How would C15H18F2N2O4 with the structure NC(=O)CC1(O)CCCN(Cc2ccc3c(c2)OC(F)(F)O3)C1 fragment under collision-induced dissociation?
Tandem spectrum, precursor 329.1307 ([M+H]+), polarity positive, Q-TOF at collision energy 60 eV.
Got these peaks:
77.0386:906[C6H5+] 96.0806:38[C6H10N+] 105.0337:948[C7H5O+] 171.0260:999[C8H5F2O2+]
CCS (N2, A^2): 171.8
